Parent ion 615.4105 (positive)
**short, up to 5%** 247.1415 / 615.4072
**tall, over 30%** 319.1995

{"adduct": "[2M+Na]+", "formula": "C16H28N2O3", "groups": "amide, methoxy", "smiles": "COC1(C)CC(NC(=O)CCCNC(=O)C2CC2)C1(C)C", "instrument": "Bruker timsTOF Pro 2", "collision_energy": "20/40/60 eV combined", "ccs": "250.0"}
